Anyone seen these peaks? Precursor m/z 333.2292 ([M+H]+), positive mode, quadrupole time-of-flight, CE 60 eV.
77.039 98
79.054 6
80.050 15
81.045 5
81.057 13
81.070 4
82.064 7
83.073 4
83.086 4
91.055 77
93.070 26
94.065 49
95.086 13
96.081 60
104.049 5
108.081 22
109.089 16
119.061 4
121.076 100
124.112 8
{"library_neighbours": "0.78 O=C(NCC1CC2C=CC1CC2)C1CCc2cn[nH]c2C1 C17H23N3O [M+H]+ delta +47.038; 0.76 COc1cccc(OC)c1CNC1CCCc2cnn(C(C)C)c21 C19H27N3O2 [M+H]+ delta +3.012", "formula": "C18H28N4O2", "fragments": "121.076 C7H9N2+; 96.081 C6H10N+; 94.065 C6H8N+; 91.055 C7H7+; 77.039 C6H5+", "smiles": "O(CC)C1CC(N(C)C(=O)NC2CCc3cn[nH]c3C2)C12CCC2"}
